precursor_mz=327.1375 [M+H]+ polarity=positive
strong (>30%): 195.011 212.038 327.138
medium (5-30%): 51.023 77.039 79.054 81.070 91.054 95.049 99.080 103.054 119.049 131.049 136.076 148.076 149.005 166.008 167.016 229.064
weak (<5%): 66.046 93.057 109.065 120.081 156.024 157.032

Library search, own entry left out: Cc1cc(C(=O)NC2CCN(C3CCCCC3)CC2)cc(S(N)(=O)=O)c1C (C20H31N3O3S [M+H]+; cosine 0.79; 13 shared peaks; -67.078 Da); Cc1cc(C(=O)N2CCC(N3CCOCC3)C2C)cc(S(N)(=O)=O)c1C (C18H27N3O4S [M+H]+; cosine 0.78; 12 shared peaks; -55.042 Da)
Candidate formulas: C15H22N2O4S (+0.6 ppm), C14H20FN4O2P (-1.7 ppm), C12H23FN2O5S (-2.9 ppm), C12H20F2N2O6 (+3.9 ppm); 28 CHNOPSFCl formulas within 5 ppm
Give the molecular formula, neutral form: C15H22N2O4S
Label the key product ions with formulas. 212.038 C9H10NO3S+, 195.011 C9H7O3S+, 103.054 C8H7+
Double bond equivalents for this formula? 6
Groups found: amide; sulfonamide; benzene ring
Report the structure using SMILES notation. Cc1cc(C(=O)NC2CCCOCC2)cc(S(N)(=O)=O)c1C
Instrument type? Orbitrap ID-X, MSn scans merged into one pseudo-MS2
Energy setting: merged NCE 20/30/40/60
